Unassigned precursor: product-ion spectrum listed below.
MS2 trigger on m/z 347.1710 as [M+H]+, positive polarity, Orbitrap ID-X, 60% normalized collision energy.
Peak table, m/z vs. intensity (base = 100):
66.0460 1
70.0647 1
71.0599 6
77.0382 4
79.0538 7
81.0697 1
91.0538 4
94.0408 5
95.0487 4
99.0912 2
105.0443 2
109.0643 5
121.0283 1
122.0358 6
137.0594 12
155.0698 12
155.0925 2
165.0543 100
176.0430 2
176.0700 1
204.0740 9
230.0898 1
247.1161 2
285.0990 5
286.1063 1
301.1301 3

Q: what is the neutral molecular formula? C17H22N4O4
Substructures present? amide; methoxy; aniline nitrogen; benzene ring; pyrimidine
In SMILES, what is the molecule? O(CC)c1ncc(NC(=O)c2ccc(OC)c(OC)c2)c(N(C)C)n1
